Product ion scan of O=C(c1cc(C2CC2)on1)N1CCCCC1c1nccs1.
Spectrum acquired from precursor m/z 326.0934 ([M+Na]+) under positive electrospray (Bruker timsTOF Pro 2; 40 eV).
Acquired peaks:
Intense (above 30% of base peak):
152.054 [C8H10NS+] 195.058 [C9H11N2OS+]
Moderate (5-30%):
98.007 [C4H4NS+] 99.016 124.021 [C6H6NS+] 124.024 152.051 178.033 [C9H8NOS+]
CCS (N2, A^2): 178.2
